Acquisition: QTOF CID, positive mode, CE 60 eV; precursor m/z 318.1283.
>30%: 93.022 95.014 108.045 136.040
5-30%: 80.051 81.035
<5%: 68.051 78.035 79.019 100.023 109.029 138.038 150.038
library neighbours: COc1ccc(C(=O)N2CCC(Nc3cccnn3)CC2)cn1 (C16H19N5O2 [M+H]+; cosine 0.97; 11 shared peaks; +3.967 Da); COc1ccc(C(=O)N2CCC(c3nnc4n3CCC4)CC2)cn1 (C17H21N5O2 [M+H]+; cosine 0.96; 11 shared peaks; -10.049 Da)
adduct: [M+H]+
formula: C16H19N3O2S
smiles: COc1ccc(C(=O)N2CCCCC2c2nc(C)cs2)cn1
